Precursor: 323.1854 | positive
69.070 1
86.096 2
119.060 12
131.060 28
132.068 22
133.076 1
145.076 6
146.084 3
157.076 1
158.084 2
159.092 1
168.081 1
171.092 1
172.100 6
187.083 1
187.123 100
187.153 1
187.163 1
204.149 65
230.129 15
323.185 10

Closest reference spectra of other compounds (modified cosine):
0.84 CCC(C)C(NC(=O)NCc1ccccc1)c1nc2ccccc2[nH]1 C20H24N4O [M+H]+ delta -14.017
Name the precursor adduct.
[M+H]+
State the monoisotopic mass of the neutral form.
322.1794
Formulas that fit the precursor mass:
C16H28F2O2S (+1.0 ppm), C11H23F5N4O (-3.3 ppm), C12H27N4O4P (+3.5 ppm), C19H22N4O (-3.8 ppm), C19H27FOS (+4.5 ppm); 14 CHNOPSFCl formulas within 5 ppm
Which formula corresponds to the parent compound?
C19H22N4O
Product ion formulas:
204.149 C12H18N3+; 187.123 C12H15N2+; 131.060 C8H7N2+
Annotated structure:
CCC(C)C(NC(=O)Nc1ccccc1)c1nc2ccccc2[nH]1
MS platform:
Orbitrap ID-X
Which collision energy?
NCE 20/30/60 merged
